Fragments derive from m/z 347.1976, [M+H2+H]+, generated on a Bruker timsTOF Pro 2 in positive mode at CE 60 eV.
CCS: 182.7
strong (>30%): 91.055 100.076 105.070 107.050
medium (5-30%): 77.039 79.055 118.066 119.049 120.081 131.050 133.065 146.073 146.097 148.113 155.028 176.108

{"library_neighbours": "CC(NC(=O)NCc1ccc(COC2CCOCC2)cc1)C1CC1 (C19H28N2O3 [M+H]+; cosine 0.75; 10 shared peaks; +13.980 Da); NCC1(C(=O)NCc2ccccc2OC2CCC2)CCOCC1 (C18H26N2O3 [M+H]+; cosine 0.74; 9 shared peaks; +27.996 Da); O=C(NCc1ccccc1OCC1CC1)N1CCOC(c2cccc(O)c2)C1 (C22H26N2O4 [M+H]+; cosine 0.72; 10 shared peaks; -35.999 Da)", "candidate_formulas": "C19H24N2O4 (+3.1 ppm), C9H22F2N8O4 (+4.3 ppm), C16H26ClFN4O (-9.4 ppm); 52 CHNOPSFCl formulas within 10 ppm", "formula": "C19H24N2O4", "diagnostic_ions": "77.039 = phenyl", "rdbe": "9", "groups": "carboxylic acid, amide, lactam, benzene ring", "smiles": "CN1C(=O)C(C)(C)c2cc(C(=O)NCC(CC3CC3)C(=O)O)ccc21", "name": "2-(cyclopropylmethyl)-3-[(1,3,3-trimethyl-2-oxo-2,3-dihydro-1H-indol-5-yl)formamido]propanoic acid"}
